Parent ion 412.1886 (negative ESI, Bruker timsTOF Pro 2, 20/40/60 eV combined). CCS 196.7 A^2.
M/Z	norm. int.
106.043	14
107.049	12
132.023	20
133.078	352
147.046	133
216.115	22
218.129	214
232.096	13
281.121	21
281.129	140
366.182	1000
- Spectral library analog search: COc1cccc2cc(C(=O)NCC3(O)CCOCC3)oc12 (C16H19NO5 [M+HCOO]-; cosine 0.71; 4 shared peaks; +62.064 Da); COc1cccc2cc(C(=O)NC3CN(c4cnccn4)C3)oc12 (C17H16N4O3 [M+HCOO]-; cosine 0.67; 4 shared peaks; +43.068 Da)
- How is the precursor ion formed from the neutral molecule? [M+HCOO]-
- Neutral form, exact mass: 367.1896
- Give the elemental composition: C21H25N3O3
- Proposed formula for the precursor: C22H26N3O5-
- Losses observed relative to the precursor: CH2O2 (formic acid from the adduct) to 366.182
- Structure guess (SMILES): COc1cccc(CC(=O)N2CCc3ccc(NC(=O)CC(C)N)cc32)c1
